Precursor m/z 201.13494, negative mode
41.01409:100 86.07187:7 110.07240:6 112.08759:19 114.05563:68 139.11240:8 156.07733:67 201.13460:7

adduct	[M-H]-
formula	C8H18N4O2
fragments	156.07733 C6H10N3O2-; 114.05563 C5H8NO2-; 112.08759 C5H10N3-; 110.07240 C5H8N3-; 86.07187 C3H8N3-; 41.01409 CHN2-
np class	Amino acids and Peptides / Small peptides
groups	carboxylic acid; primary amine; guanidine
smiles	CN(C)C(N)=NCCCC(N)C(=O)O
name	(2S)-2-amino-5-[(N,N-dimethylcarbamimidoyl)amino]pentanoic acid
reported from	Vicia faba, Caenorhabditis elegans
instrument	Orbitrap ID-X
collision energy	NCE 30%
